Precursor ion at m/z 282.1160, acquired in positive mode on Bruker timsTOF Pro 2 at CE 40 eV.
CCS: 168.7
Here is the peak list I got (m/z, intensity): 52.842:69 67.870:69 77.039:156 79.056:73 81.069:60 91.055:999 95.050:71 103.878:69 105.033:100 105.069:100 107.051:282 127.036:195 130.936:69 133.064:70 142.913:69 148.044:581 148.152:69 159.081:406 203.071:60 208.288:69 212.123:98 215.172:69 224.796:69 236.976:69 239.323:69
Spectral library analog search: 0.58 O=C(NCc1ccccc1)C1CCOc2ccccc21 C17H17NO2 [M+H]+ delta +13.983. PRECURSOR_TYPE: [M+H]+. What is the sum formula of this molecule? C14H19NO3S. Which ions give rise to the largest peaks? 159.081 C11H11O+; 148.044 C5H10NO2S+; 91.055 C7H7+. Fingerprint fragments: 91.055 = benzyl/tropylium; 77.039 = phenyl. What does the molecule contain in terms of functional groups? sulfonamide; benzene ring. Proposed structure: CC(NS(=O)(=O)C1CC1)C1Oc2ccccc2C1C.
